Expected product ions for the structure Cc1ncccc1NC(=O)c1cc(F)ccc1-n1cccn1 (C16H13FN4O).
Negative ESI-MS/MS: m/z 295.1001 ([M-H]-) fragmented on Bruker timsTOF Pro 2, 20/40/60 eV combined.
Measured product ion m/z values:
-----
  107.061: 12 C6H7N2-
  114.035: 11
  134.041: 100
  145.041: 3
  161.051: 8 C9H6FN2-
  205.061: 3
  249.051: 5
  295.099: 27 C16H12FN4O-
-----
